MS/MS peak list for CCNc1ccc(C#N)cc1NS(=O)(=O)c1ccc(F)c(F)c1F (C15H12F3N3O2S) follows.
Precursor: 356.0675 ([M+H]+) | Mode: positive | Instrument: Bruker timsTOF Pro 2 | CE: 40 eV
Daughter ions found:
161.0950/0.35
146.0717/1.00 C8H8N3+
133.0634/0.02
132.0558/0.03 C7H6N3+
119.0604/0.07 C7H7N2+
